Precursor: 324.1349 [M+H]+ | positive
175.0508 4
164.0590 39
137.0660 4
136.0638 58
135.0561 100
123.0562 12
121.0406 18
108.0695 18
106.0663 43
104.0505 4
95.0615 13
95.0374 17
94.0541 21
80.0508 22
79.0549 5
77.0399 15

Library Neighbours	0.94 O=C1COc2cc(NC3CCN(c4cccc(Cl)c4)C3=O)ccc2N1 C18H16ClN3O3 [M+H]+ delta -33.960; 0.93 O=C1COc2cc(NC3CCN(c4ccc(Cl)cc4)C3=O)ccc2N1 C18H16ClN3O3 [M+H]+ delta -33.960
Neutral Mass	323.1270
Formula	C18H17N3O3
Diagnostic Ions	77.0399 = phenyl
Groups	lactam, aniline nitrogen, benzene ring
Smiles	O=C1COc2cc(NC3CCN(c4ccccc4)C3=O)ccc2N1
Instrument	Bruker timsTOF Pro 2
Collision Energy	60 eV
Ccs	183.6
